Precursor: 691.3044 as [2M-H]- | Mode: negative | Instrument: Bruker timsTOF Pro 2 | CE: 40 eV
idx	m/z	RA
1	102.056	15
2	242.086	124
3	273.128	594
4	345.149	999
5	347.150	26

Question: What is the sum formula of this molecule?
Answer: C15H26N2O5S
Question: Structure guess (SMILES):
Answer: CN(CCC(=O)O)S(=O)(=O)C1CCCN(C(=O)C2CCCC2)C1
